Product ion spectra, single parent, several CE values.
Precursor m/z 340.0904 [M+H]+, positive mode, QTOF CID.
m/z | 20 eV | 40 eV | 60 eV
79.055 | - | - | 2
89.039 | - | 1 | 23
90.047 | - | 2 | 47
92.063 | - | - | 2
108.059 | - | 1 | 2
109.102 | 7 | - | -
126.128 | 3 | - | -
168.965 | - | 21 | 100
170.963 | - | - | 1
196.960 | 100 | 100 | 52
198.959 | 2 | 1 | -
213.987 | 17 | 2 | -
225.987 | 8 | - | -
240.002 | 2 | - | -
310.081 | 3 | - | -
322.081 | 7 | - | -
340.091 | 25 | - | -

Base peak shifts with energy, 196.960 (C8H6BrO+) first, then 168.965 (C7H6Br+) at the top of the ramp.
Question: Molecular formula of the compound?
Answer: C16H22BrNO2
Question: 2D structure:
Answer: C1CC(CCNC(=O)c2cc(C)ccc2Br)CC(C)O1
